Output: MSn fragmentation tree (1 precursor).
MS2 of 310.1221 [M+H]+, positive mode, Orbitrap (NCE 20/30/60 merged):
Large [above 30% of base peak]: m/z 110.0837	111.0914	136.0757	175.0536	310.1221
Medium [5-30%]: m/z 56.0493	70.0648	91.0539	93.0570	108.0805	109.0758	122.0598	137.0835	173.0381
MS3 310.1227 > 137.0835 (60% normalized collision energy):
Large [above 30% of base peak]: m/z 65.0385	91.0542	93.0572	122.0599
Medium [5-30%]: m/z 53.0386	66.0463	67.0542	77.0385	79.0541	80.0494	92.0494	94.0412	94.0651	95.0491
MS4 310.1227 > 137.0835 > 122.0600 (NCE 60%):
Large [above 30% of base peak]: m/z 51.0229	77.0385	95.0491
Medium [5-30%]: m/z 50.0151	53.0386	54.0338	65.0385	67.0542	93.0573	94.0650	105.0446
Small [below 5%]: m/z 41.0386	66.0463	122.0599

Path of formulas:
C14H20N3O3S+ -(C6H9N2O2S)-> C8H11NO+ -(CH3)-> C7H8NO+
1. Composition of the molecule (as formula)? C14H19N3O3S
2. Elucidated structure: c1(CC)ccc(O)c(NS(=O)(=O)c2c(C)nn(C)c2C)c1
